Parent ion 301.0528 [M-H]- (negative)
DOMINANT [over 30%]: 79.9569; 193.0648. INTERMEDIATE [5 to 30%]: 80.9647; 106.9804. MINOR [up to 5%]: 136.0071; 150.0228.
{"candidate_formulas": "C11H15ClN4O2S (-1.2 ppm), C8H18N2O6S2 (-1.8 ppm), C8H13ClF2N4O4 (+2.4 ppm), C10H19ClO6S (+3.3 ppm); 35 CHNOPSFCl formulas within 5 ppm", "formula": "C8H18N2O6S2", "fragments": "193.0648 C6H13N2O3S-; 80.9647 HO3S-; 79.9569 O3S-", "diagnostic_ions": "79.9569 = SO3 radical anion", "name": "PIPES", "smiles": "O=S(=O)(O)CCN1CCN(CCS(=O)(=O)O)CC1", "instrument": "Orbitrap ID-X", "collision_energy": "NCE 60%"}
